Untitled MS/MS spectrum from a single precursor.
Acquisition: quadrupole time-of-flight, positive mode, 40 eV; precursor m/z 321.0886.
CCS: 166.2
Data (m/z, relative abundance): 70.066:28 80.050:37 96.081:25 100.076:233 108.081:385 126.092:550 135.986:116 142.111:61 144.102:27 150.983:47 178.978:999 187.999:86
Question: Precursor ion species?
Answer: [M+H]+
Question: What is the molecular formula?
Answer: C13H15F3N2O2S
Question: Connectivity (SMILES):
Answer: O=C(c1cscc1C(F)(F)F)N1CC(N2CCC(O)C2)C1
